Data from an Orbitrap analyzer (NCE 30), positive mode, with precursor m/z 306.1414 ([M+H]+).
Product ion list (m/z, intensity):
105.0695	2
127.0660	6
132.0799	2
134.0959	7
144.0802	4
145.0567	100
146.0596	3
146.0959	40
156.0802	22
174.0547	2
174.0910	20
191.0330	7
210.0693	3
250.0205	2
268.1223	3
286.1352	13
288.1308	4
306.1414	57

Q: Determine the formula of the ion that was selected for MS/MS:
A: C16H18F2N3O+
Q: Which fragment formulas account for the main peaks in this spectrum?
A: 288.1308 C16H16F2N3+; 286.1352 C16H17FN3O+; 174.0910 C11H12NO+; 156.0802 C11H10N+; 146.0959 C10H12N+; 145.0567 C6H7F2N2+; 134.0959 C9H12N+; 127.0660 C6H8FN2+
Q: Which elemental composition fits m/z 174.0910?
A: C11H12NO+
Q: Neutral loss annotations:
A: H2O (water) to 288.1308, FH (hydrogen fluoride) to 286.1352
Q: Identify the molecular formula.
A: C16H17F2N3O
Q: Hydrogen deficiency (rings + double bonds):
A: 9
Q: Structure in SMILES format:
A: Cc1cc(C(F)F)nn1CC(=O)N1c2ccccc2CC1C
